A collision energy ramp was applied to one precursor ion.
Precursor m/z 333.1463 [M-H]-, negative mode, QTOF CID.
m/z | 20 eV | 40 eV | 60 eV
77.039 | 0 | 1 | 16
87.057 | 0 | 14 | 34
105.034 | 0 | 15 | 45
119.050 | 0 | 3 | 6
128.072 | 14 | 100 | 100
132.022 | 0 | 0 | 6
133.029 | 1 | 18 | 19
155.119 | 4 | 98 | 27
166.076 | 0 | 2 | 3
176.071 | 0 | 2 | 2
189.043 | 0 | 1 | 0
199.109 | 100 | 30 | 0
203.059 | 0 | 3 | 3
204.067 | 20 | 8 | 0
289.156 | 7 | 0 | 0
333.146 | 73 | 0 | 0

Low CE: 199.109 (C9H15N2O3-) most intense. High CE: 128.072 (C6H10NO2-) most intense.
Note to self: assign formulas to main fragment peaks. 204.067 C11H10NO3-, 199.109 C9H15N2O3-, 155.119 C8H15N2O-, 133.029 C8H5O2-, 128.072 C6H10NO2-, 105.034 C7H5O-, 87.057 C3H7N2O-, 77.039 C6H5-. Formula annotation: C17H22N2O5. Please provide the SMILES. CN(CC(=O)N1CCCC(C(=O)O)C1)C(=O)Cc1ccc(O)cc1.
